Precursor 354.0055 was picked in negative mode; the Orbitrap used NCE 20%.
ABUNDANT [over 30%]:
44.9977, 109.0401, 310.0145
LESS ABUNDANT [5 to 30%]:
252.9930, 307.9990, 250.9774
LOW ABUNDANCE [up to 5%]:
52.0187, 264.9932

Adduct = [M+HCOO]-
Neutral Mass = 309.0072
Formula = C13H9Cl2N3O2
Precursor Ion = C14H10Cl2N3O4-
Fragments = 310.0145 C13H10Cl2N3O2-, 307.9990 C13H8Cl2N3O2-, 252.9930 C11H7Cl2N2O-, 250.9774 C11H5Cl2N2O-, 109.0401 C5H5N2O-
Groups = nitrile, benzene ring, pyrimidine, aryl chloride
Smiles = Cn1c(=O)c(C#N)cn(Cc2ccc(Cl)c(Cl)c2)c1=O
